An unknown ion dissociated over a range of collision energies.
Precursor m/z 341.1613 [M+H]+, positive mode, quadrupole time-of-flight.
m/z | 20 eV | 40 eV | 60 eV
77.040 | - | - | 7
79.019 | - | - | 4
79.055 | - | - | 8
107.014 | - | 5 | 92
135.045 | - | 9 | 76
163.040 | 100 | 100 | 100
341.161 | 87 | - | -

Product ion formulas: 163.040 C9H7O3+, 135.045 C8H7O2+, 107.014 C6H3O2+
What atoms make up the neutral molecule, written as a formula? C18H20N4O3
What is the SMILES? O1CCOc2cc(C(=O)N3CCC(Nc4cccnn4)CC3)ccc21
